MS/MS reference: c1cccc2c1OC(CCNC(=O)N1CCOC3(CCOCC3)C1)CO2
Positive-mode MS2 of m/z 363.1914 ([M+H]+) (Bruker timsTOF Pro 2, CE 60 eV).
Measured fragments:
77.0398=30 79.0550=41 82.0654=24 94.0662=26 96.0810=22 97.0657=100 107.0504=23 109.0293=13 110.0969=10 121.0295=39 135.0446=96 158.1186=20
CCS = 187.1
